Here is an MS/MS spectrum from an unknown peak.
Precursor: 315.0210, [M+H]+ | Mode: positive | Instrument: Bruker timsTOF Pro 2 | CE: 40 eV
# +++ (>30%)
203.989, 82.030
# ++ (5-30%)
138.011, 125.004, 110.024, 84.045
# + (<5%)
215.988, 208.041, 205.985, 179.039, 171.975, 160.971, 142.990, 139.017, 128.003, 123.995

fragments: 203.989 C7H7ClNO2S+; 110.024 C5H4NO2+; 82.030 C4H4NO+
formula: C12H11ClN2O4S
rdbe: 8
smiles: Cc1cc(C(=O)Nc2ccc(Cl)c(S(C)(=O)=O)c2)on1
